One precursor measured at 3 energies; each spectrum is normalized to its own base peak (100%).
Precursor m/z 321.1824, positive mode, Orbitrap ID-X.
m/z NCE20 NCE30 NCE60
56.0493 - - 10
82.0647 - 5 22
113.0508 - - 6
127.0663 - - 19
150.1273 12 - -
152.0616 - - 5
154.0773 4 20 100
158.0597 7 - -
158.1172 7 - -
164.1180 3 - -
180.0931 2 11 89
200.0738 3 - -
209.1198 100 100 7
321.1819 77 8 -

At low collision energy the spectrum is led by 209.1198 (C10H14FN4+); at high energy, 154.0773 (C7H9FN3+) takes over.
1. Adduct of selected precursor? [M+H]+
2. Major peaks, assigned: 209.1198 C10H14FN4+, 180.0931 C9H11FN3+, 154.0773 C7H9FN3+, 82.0647 C5H8N+
3. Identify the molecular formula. C15H21FN6O
4. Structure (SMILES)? C1CN(c2ncnc(C)c2F)CCN1Cc1nc(C(C)C)no1
